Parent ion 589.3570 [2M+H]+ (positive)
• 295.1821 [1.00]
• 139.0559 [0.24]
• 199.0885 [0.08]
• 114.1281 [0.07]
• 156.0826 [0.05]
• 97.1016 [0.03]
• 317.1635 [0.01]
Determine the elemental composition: C16H23FN2O2. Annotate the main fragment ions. 295.1821 C16H24FN2O2+, 139.0559 C8H8FO+, 114.1281 C7H16N+. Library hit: 3-[(3-fluoro-5-methoxyphenyl)methyl]-1-(3-methylcyclohexyl)urea. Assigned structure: COc1cc(F)cc(CNC(=O)NC2CCCC(C)C2)c1. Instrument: Bruker timsTOF Pro 2. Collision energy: stepped 20/40/60 eV. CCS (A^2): 246.4.
